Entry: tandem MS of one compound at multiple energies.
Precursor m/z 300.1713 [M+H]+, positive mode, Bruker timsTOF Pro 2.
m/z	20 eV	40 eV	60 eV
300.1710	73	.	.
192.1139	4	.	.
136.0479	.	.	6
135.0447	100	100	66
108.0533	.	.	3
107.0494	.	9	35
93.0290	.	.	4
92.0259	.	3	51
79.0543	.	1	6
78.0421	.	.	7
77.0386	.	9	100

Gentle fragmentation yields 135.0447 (C8H7O2+) as the main ion, while stronger fragmentation makes 77.0386 (C6H5+) the main ion.
FRAGMENTS	135.0447 C8H7O2+, 107.0494 C7H7O+, 77.0386 C6H5+
FORMULA	C17H21N3O2
SMILES	COc1ccc(C(=O)N2CCCC(c3cc(C)[nH]n3)C2)cc1
